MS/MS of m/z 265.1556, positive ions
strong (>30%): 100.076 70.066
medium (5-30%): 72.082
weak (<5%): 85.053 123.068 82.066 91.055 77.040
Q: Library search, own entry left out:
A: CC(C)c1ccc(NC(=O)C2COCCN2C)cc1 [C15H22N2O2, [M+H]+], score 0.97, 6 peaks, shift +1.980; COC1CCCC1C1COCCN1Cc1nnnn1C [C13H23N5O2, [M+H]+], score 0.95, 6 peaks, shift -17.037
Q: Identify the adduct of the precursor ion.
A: [M+H]+
Q: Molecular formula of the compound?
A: C14H20N2O3
Q: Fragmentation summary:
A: 100.076 C5H10NO+, 72.082 C4H10N+, 70.066 C4H8N+
Q: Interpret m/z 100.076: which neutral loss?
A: C9H11NO2
Q: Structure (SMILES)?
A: Cc1ccc(NC(=O)C2COCCN2C)c(C)c1O
Q: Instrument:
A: Bruker timsTOF Pro 2
Q: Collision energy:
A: 60 eV
Q: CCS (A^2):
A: 161.5
